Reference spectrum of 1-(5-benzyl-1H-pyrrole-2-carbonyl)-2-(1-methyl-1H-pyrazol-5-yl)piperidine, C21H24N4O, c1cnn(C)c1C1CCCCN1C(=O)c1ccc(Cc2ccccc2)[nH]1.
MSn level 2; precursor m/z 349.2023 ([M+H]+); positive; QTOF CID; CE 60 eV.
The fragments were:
TALL (30-100%): 78.0339,83.0604,84.0808,91.0543,106.0290,184.0763. MEDIUM (5-30%): 95.0605. SHORT (0-5%): 82.0286,82.0650,121.0769,129.0696.
Collision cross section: 191.9
